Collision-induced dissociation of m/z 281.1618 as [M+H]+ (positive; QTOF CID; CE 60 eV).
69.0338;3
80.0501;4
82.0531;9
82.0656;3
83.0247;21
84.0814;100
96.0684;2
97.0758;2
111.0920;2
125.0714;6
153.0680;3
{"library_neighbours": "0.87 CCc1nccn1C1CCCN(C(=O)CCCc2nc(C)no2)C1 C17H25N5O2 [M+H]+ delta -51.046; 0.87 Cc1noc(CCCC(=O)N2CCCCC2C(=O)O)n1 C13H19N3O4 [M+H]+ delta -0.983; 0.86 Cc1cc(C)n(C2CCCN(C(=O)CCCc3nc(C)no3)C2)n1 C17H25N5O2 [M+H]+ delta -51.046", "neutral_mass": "280.1535", "candidate_formulas": "C11H25N2O4P (-2.4 ppm), C12H25ClN2O3 (-3.0 ppm), C13H20N4O3 (+3.5 ppm), C11H17FN8 (-5.3 ppm), C8H18F2N8O (-9.4 ppm); 13 CHNOPSFCl formulas within 10 ppm", "formula": "C13H20N4O3", "fragments": "84.0814 C5H10N+; 83.0247 C3H3N2O+; 82.0531 C4H6N2+", "smiles": "Cc1noc(CCCC(=O)NC2CCCCNC2=O)n1"}
